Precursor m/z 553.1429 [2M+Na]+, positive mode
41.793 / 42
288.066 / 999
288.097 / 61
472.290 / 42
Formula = C13H15NO3S
Instrument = Bruker timsTOF Pro 2
Collision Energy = 20 eV
Ccs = 211.7
